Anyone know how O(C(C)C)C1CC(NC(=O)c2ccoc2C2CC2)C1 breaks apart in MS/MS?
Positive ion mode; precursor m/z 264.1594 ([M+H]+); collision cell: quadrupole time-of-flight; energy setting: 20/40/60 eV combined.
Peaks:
+++ (over 30%) | 107.050 [C7H7O+],135.045 [C8H7O2+]
++ (5 to 30%) | 77.039 [C6H5+],79.055 [C6H7+],222.114 [C12H16NO3+],264.160 [C15H22NO3+]
